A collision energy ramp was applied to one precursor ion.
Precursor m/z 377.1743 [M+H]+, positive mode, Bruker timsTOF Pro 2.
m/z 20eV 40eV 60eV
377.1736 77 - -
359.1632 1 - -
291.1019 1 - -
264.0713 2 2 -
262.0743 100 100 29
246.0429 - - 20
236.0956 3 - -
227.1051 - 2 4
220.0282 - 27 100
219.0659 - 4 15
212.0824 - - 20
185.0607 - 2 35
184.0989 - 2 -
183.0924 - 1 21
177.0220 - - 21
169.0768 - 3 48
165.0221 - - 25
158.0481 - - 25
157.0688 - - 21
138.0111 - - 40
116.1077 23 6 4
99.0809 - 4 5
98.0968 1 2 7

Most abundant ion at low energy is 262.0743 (C13H13ClN3O+); at high energy it is 220.0282 (C10H7ClN3O+).
Propose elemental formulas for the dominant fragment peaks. 262.0743 C13H13ClN3O+; 246.0429 C12H9ClN3O+; 220.0282 C10H7ClN3O+; 212.0824 C12H10N3O+; 183.0924 C12H11N2+; 177.0220 C9H6ClN2+; 169.0768 C11H9N2+; 116.1077 C6H14NO+. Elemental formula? C19H25ClN4O2. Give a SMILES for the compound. CC(C)c1c(NC(=O)N2CCCC2(C)CO)cnn1-c1ccccc1Cl.
